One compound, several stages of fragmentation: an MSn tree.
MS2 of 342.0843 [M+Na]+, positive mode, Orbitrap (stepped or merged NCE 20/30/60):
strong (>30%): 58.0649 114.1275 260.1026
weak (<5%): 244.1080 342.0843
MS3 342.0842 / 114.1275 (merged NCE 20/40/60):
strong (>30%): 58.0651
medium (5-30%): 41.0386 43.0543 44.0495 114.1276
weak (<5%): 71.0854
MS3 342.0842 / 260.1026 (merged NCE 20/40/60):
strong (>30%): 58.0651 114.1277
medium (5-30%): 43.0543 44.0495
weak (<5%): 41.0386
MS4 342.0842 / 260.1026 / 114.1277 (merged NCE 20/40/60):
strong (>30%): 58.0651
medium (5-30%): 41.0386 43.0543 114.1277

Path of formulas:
C9H23NNaO7P2+, minus C2H7NaO7P2 gives C7H16N+
C9H23NNaO7P2+, minus H3O3P gives C9H20NNaO4P+, minus C2H4NaO4P gives C7H16N+
{"formula": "C9H23NO7P2", "class": "Organic phosphonic acids and derivatives / Bisphosphonates", "name": "Ibandronic Acid", "smiles": "CCCCCN(C)CCC(O)(P(=O)(O)O)P(=O)(O)O"}
